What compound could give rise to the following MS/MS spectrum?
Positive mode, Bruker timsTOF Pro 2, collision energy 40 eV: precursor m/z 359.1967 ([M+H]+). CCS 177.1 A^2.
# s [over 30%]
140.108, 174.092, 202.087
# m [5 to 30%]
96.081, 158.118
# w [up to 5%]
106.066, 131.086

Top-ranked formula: C20H26N2O4
Detected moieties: carboxylic acid; amide; lactam; benzene ring; piperidine
Structure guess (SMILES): O=C(O)CCC1CCCN(C(=O)Cc2ccc(N3CCCC3=O)cc2)C1
